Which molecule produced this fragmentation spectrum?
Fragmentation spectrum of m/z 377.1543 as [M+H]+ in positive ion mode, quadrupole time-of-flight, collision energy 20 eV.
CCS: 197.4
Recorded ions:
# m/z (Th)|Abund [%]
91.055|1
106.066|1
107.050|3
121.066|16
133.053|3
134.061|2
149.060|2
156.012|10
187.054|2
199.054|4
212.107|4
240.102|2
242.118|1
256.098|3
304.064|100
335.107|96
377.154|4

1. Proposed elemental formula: C19H24N2O4S
2. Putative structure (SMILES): N(C)(C(C)C)S(=O)(=O)c1ccc(NC(=O)COc2ccccc2C)cc1
